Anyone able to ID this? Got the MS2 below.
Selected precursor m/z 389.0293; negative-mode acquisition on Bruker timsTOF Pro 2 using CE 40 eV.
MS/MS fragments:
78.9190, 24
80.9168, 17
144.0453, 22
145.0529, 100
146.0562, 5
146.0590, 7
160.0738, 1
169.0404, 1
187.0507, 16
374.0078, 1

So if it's [M-H]-, the molecule itself is 389.0293 + 1.0073 = 390.0366 Da.
Elemental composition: C18H16BrFN2O2, -3.4 ppm, RDBE 11.
Sub-formulas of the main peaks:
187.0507 C10H7N2O2-, loss of C8H8BrF
145.0529 C9H7NO-, loss of C9H8BrFNO
144.0453 C9H6NO-, loss of C9H9BrFNO
78.9190 Br-, loss of C18H15FN2O2; bromide
Possible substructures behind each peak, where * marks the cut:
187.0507 *NC(=O)Cc1c[nH]c2cccc(O*)c12
145.0529 *c1c[nH]c2cccc(OC)c12
144.0453 *c1c[nH]c2cccc(OC)c12
Matched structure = N-[(5-bromo-2-fluorophenyl)methyl]-2-(4-methoxy-1H-indol-3-yl)acetamide, C18H16BrFN2O2, C(C(=O)NCc1cc(Br)ccc1F)c1c[nH]c2cccc(OC)c12
